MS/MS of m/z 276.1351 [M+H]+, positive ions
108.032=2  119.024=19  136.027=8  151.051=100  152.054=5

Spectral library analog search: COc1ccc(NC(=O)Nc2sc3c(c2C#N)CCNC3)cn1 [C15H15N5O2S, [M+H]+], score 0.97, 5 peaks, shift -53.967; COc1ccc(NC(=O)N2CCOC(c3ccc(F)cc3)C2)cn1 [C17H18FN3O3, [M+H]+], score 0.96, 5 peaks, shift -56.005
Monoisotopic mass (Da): 275.1270
Write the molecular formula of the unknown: C14H17N3O3
Annotate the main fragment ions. 151.051 C7H7N2O2+; 136.027 C6H4N2O2+; 119.024 C6H3N2O+
Functional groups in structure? alcohol, methoxy, urea, pyridine, piperidine, alkyne
Predicted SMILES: C#CC1(O)CCN(C(=O)Nc2ccnc(OC)c2)CC1
Instrument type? Bruker timsTOF Pro 2
Which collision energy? 40 eV
